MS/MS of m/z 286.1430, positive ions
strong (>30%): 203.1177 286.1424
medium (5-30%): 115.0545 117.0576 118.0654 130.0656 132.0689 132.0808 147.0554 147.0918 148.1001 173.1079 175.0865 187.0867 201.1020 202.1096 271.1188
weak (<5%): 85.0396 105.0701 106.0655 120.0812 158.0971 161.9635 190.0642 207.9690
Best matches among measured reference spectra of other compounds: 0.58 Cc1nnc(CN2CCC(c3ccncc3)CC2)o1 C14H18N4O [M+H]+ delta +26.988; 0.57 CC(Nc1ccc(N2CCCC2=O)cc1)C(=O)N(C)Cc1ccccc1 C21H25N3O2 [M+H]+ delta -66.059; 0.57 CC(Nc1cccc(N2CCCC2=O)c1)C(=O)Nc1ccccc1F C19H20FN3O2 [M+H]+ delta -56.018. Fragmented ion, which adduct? [M]+. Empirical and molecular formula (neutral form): C15H18N4O2. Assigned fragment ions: 271.1188 C14H15N4O2+, 203.1177 C12H15N2O+, 187.0867 C11H11N2O+, 147.0918 C9H11N2+, 132.0808 C9H10N+. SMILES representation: Cc1noc(C(C)Nc2ccc3c(c2)CCCC(=O)N3)n1. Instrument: Orbitrap ID-X. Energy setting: stepped or merged NCE 20/30/60.
